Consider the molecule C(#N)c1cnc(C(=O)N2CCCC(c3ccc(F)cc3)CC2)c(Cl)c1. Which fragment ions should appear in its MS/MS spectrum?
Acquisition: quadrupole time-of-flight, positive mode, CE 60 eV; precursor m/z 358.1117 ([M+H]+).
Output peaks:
**high, > 30 %** 136.9907,109.0453
**mid, 5–30 %** 109.9799,101.0142,135.0611,115.0548,155.0013,133.0453,103.0550
**low, ≤ 5 %** 164.9854,123.0610,83.0301
